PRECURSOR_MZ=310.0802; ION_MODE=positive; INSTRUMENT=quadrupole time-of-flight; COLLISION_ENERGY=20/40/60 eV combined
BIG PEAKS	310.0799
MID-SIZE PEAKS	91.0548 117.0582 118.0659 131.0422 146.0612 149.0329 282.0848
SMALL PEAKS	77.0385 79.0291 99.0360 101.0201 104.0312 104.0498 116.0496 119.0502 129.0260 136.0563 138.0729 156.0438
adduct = [M+H-CH3OH]+
formula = C15H14F3N3O3
smiles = COC(=O)c1ccc(C)c(NC(=O)Cn2ccc(C(F)(F)F)n2)c1
